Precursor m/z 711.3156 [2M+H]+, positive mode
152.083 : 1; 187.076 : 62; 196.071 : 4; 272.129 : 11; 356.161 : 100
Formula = C19H21N3O4
Name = (3R,5R)-5-(3-methyl-1,2,4-oxadiazol-5-yl)-1-(3,4,7-trimethyl-1-benzofuran-2-carbonyl)pyrrolidin-3-ol
Smiles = c1(C2CC(O)CN2C(=O)c2oc3c(C)ccc(C)c3c2C)nc(C)no1
Instrument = Bruker timsTOF Pro 2
Collision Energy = stepped 20/40/60 eV
Ccs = 245.4
